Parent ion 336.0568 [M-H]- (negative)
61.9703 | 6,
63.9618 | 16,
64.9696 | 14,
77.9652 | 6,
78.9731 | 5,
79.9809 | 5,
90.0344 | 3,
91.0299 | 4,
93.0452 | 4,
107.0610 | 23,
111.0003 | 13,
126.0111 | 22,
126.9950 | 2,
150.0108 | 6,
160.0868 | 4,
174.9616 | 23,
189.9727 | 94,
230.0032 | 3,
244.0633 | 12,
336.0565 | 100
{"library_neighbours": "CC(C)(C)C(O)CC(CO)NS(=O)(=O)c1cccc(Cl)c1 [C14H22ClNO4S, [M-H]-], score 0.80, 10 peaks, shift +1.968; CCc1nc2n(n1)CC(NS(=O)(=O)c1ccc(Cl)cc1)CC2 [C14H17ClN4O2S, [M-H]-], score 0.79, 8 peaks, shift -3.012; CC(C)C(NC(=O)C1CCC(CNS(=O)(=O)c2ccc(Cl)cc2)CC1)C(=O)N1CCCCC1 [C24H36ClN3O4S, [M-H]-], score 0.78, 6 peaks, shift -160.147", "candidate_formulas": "C15H16ClN3O2S (-3.3 ppm), C9H15ClF3N3O5 (-3.4 ppm), C13H15ClF3N3S (+4.0 ppm); 44 CHNOPSFCl formulas within 5 ppm", "formula": "C15H16ClN3O2S", "fragments": "189.9727 C6H5ClNO2S-; 174.9616 C6H4ClO2S-; 107.0610 C6H7N2-", "groups": "sulfonamide; benzene ring; pyridine; pyrrolidine; aryl chloride", "smiles": "O=S(=O)(NC1CCN(c2ccccn2)C1)c1cccc(Cl)c1", "instrument": "Orbitrap ID-X, MSn scans merged into one pseudo-MS2", "collision_energy": "merged NCE 20/40/45/60"}
